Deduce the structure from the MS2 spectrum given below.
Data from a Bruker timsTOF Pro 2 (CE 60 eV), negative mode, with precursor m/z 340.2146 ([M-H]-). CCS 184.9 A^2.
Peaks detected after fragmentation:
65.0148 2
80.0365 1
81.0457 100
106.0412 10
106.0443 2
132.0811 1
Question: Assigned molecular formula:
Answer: C19H27N5O
Question: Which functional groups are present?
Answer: amide, tertiary amine, aniline nitrogen, benzene ring, piperazine, pyrazole
Question: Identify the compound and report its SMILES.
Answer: Cc1cccc(N2CCN(CCCNC(=O)c3cn[nH]c3C)CC2)c1
